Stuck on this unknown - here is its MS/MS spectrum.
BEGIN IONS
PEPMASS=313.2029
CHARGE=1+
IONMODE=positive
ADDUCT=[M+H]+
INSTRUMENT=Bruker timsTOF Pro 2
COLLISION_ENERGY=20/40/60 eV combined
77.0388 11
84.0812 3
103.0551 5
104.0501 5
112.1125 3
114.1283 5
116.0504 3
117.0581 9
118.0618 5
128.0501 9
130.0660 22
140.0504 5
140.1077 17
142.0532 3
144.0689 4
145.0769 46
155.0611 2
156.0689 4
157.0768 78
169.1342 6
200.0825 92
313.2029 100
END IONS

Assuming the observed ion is [M+H]+, M is 313.2029 - 1.0073 = 312.1956 Da.
Note: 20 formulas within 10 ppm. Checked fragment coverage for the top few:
C18H24N4O +2.0 ppm, 99%
C8H22F2N10O +3.2 ppm, 84%
C10H28N6O3S +4.0 ppm, 32%
C13H24F4N4 +6.1 ppm, 33%
C11H21FN10 +6.9 ppm, 37%
Formula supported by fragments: C18H24N4O, +2.0 ppm, RDBE 9.
Given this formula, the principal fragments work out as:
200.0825 C11H10N3O+, loss of C7H15N
169.1342 C9H17N2O+, loss of C9H8N2
157.0768 C10H9N2+, loss of C8H16N2O
145.0769 C9H9N2+, loss of C9H16N2O
140.1077 C8H14NO+, loss of C10H11N3
140.0504 C10H6N+, loss of C8H19N3O
128.0501 C9H6N+, loss of C9H19N3O
114.1283 C7H16N+, loss of C11H9N3O
77.0388 C6H5+, loss of C12H20N4O; phenyl
Substructures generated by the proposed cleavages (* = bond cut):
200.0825 *C(=O)NCc1cnn(-c2ccccc2)c1
169.1342 *CNC(=O)N1CCCC(C)CC1
157.0768 *Cc1cnn(-c2ccccc2)c1
145.0769 *c1cnn(-c2ccccc2)c1
Structure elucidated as CC1CCCN(C(=O)NCc2cnn(-c3ccccc3)c2)CC1; its formula is C18H24N4O.
